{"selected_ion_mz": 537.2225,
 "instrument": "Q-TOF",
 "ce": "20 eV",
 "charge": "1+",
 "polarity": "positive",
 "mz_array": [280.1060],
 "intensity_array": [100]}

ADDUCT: [2M+Na]+
FORMULA: C14H15N3O2
